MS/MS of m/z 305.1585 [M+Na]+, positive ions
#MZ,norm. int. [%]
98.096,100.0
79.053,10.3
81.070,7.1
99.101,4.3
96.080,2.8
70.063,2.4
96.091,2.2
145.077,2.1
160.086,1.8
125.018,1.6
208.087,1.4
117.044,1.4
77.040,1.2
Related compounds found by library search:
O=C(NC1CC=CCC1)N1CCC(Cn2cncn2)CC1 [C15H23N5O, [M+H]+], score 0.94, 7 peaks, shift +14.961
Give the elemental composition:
C13H22N4O3
Which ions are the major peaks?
98.096 C6H12N+, 81.070 C6H9+, 79.053 C6H7+
Connectivity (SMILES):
CCNC(=O)N1CCCCCC1c1noc(COC)n1
Which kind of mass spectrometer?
Bruker timsTOF Pro 2
Energy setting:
60 eV
CCS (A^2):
170.9
